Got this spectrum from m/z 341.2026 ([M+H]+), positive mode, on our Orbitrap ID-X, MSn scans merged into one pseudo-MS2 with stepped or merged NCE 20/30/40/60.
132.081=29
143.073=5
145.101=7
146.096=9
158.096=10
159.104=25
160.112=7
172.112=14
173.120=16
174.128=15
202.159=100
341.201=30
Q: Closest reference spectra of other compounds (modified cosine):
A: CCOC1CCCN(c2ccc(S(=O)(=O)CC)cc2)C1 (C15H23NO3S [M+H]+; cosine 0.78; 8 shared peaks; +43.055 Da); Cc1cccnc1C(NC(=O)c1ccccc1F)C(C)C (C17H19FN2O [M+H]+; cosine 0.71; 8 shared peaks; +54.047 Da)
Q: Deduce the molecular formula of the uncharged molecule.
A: C21H25FN2O
Q: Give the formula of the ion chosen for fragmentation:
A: C21H26FN2O+
Q: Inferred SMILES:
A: CCCN1CCCc2cc(CCNC(=O)c3ccccc3F)ccc21
